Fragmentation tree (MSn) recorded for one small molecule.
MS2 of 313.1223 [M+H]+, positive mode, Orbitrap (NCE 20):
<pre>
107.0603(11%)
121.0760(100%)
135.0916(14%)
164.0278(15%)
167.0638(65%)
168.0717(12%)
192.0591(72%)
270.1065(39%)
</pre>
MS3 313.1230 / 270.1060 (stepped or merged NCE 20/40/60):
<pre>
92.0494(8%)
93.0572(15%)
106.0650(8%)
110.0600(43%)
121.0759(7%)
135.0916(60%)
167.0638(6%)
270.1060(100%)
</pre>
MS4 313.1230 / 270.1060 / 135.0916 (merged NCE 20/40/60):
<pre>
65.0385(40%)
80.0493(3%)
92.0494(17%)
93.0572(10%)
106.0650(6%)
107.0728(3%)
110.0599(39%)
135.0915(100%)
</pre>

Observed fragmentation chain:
C15H17N6S+, minus HN3 gives C15H16N3S+, minus C7H5NS gives C8H11N2+
Formula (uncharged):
C15H16N6S
Annotated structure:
c1(-n2nnnc2SCCNCc2ccccn2)ccccc1
